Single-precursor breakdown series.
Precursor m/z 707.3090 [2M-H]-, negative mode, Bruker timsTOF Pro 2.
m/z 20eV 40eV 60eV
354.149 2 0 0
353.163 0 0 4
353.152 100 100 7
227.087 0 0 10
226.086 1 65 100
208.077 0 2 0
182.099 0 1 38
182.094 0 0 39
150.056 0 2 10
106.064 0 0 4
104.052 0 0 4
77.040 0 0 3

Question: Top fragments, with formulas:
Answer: 353.152 C20H21N2O4-, 182.099 C13H12N-
Question: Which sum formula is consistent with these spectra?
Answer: C20H22N2O4
Question: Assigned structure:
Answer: c1ccccc1N(C)c1ccccc1C(=O)N1CCOC(CC(=O)O)C1
Question: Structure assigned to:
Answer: 2-(4-{2-[methyl(phenyl)amino]benzoyl}morpholin-2-yl)acetic acid
